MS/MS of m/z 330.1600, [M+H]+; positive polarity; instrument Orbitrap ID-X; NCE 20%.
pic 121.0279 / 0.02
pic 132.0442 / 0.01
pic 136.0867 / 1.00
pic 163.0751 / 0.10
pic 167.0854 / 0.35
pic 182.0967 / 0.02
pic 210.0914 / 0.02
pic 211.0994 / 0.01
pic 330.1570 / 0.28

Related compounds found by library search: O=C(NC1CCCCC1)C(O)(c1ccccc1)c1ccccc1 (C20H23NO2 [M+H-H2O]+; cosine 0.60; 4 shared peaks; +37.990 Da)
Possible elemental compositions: C21H19N3O (-0.3 ppm), C11H17F2N9O (+0.9 ppm), C8H18F3N9O2 (-2.5 ppm), C12H25ClFN3O4 (+2.9 ppm), C11H28N3O4PS (-3.3 ppm); 21 CHNOPSFCl formulas within 5 ppm
Which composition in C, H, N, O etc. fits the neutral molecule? C21H19N3O
Which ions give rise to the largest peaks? 167.0854 C13H11+; 136.0867 C7H10N3+
Q: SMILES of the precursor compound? CC(=NNC(=O)C(c1ccccc1)c1ccccc1)c1ccccn1
Best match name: 2,2-diphenyl-N'-[1-(2-pyridinyl)ethylidene]acetohydrazide
